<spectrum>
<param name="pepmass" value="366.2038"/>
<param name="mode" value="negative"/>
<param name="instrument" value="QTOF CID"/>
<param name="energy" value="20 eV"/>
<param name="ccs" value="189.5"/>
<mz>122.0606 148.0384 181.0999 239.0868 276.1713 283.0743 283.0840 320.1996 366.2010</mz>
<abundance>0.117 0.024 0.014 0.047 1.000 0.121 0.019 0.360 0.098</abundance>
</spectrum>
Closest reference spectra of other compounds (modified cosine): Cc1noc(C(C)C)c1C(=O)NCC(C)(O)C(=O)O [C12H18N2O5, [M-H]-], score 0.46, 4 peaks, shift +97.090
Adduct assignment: [M+HCOO]-
Formula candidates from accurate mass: C17H27N3O3 (+1.1 ppm), C17H30ClF2N (+6.6 ppm), C14H31N3O3S (-9.4 ppm); 15 CHNOPSFCl formulas within 10 ppm
Anyone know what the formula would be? C17H27N3O3
Formula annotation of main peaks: 320.1996 C17H26N3O3-; 276.1713 C15H22N3O2-; 122.0606 C7H8NO-
Which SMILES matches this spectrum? O=C(NCc1ccccc1OCCO)NCC1CCCCCN1
Any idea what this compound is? 1-[(azepan-2-yl)methyl]-3-{[2-(2-hydroxyethoxy)phenyl]methyl}urea
